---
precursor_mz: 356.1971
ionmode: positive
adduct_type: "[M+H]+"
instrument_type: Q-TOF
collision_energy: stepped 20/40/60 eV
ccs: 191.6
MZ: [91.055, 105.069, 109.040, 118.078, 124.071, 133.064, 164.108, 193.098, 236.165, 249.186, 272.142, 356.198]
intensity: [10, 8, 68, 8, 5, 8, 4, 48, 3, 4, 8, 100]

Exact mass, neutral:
355.1896
Which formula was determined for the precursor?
C20H26N3O3+
Top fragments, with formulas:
193.098 C10H13N2O2+, 164.108 C10H14NO+, 133.064 C9H9O+, 118.078 C9H10+, 109.040 C5H5N2O+, 105.069 C8H9+, 91.055 C7H7+
What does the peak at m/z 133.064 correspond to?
C9H9O+
Which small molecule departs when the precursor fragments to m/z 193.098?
C10H13NO
What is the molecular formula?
C20H25N3O3
Rings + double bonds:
10
Substructures:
amide; benzene ring; pyrrolidine; pyrazole
Structure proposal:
Cc1c(C(=O)N2CCC(Oc3ccccc3)C2)cnn1C1CCOCC1
Compound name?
5-methyl-1-(oxan-4-yl)-4-(3-phenoxypyrrolidine-1-carbonyl)-1H-pyrazole
